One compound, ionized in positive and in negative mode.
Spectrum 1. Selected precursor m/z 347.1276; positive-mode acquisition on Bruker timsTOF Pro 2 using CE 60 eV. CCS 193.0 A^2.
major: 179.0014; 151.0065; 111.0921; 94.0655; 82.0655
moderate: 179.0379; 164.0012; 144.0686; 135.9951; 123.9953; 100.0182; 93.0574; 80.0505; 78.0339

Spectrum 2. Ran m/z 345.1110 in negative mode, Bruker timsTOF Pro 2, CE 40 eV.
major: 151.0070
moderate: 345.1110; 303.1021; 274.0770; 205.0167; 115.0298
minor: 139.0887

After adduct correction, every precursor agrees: 346.1203 from 347.1276 as [M+H]+; 346.1183 from 345.1110 as [M-H]-.
1. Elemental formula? C17H19ClN4O2
2. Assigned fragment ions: from the [M-H]- precursor, 303.1021 C15H16ClN4O-; 274.0770 C14H13ClN3O-; 205.0167 C10H6ClN2O-; 151.0070 C7H4ClN2-; 115.0298 C7H3N2-
3. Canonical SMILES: N#Cc1ccc(NC(=O)CCN2C3CCC2CC(=O)NC3)cc1Cl
